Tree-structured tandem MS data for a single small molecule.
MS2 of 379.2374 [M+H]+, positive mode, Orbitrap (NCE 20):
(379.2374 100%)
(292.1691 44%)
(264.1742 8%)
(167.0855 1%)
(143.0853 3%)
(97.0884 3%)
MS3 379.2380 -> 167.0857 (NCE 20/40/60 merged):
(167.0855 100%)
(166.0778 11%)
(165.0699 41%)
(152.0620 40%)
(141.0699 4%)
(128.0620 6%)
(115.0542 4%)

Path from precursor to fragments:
C24H31N2O2+ -(C11H20N2O2)-> C13H11+
1. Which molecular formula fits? C24H30N2O2
2. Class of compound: Benzene and substituted derivatives / Diphenylmethanes
3. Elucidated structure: c1ccccc1C1(c2ccccc2)C(=O)N(CC)CC1CCN1CCOCC1
4. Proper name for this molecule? doxapram
